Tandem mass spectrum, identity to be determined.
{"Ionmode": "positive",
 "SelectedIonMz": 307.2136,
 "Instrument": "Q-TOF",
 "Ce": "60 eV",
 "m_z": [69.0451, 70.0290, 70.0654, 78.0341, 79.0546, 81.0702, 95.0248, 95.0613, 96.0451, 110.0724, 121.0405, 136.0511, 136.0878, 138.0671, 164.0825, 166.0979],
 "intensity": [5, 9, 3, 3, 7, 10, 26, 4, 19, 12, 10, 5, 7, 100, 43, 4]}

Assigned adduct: [M+H]+. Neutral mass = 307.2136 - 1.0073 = 306.2063 Da.
11 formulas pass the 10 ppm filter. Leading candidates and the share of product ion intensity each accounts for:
C9H26N10S +0.2 ppm, 87%
C13H27FN4O3 -1.3 ppm, 93%
C16H26N4O2 +2.4 ppm, 100%
C14H31N2O3P -3.0 ppm, 80%
C11H27ClN8 +5.2 ppm, 80%
Taking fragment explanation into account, C16H26N4O2 ranks highest (+2.4 ppm; RDBE 6).
Top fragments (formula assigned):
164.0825 C8H10N3O+, loss of C8H17NO
138.0671 C6H8N3O+, loss of C10H19NO
121.0405 C6H5N2O+, loss of C10H22N2O
110.0724 C5H8N3+, loss of C11H19NO2
96.0451 C5H6NO+, loss of C11H21N3O
95.0248 C4H3N2O+, loss of C12H24N2O
81.0702 C6H9+, loss of C10H18N4O2
Which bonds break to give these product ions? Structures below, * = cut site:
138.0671 *N(*)c1nccc(OCC)n1
121.0405 *c1nccc(OCC)n1
95.0248 *Oc1ccnc(*)n1
This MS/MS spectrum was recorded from CCOc1ccnc(N2CCN(CCC3CCCO3)CC2)n1, which has the formula C16H26N4O2.
